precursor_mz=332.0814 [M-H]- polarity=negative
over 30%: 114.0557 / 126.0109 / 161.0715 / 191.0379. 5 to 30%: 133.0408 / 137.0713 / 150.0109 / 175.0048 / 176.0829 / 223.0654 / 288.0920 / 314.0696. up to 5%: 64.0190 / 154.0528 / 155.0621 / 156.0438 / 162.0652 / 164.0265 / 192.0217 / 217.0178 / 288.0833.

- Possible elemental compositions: C16H16ClN3O3 (+2.0 ppm), C12H20N3O4PS (-7.6 ppm), C13H16FNO8 (+8.1 ppm), C8H17F2N5O5S (-9.5 ppm); 74 CHNOPSFCl formulas within 10 ppm
- MolecularFormula: C16H16ClN3O3
- Annotate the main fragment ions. 314.0696 C16H13ClN3O2-, 288.0920 C15H15ClN3O-, 191.0379 C10H8ClN2-, 176.0829 C9H10N3O-, 175.0048 C9H4ClN2-, 161.0715 C9H9N2O-, 133.0408 C7H5N2O-, 114.0557 C5H8NO2-
- Proposed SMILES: Cc1c(C(=O)N2CCCC2C(=O)O)cnn1-c1cccc(Cl)c1
- Instrument: Bruker timsTOF Pro 2
- Collision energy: 40 eV
- Collision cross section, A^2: 178.9
